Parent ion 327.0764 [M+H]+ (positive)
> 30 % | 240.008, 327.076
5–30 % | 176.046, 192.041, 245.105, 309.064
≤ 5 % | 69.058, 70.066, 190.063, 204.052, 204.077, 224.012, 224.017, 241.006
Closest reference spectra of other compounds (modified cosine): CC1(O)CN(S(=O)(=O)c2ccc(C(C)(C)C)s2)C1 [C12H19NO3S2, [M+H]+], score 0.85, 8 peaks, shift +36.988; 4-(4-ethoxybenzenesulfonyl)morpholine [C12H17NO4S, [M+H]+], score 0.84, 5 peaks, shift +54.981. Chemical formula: C12H14N4O5S. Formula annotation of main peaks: 309.064 C12H13N4O4S+, 240.008 C8H6N3O4S+, 176.046 C8H6N3O2+. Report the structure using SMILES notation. S(=O)(=O)(c1cnc2c(c1)c(=O)[nH]c(=O)n2C)N1CC(C)(O)C1. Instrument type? Bruker timsTOF Pro 2. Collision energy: 20 eV. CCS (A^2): 174.8.
